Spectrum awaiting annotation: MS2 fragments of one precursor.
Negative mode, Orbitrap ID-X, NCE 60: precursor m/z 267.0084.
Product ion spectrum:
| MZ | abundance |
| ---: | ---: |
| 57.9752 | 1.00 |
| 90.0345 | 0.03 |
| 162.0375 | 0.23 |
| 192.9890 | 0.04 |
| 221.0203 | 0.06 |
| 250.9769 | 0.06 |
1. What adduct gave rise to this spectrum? [M-H]-
2. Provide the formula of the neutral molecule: C11H12N2S3
3. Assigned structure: CSc1nc2sc3c(c2c(=S)[nH]1)CCCC3
